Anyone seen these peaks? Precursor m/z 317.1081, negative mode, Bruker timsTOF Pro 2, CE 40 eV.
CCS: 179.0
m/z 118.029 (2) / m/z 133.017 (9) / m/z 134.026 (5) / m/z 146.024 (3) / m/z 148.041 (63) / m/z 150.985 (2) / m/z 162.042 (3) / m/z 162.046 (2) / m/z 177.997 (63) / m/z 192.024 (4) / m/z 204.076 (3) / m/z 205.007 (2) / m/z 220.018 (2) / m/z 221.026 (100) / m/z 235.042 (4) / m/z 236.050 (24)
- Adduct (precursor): [M-H]-
- Suggest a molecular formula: C15H18N4O2S
- Identified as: 4-{[5-(2,4-dimethoxyphenyl)-4H-1,2,4-triazol-3-yl]sulfanyl}pentanenitrile
- What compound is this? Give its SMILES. COc1ccc(-c2nnc(SC(C)CCC#N)[nH]2)c(OC)c1
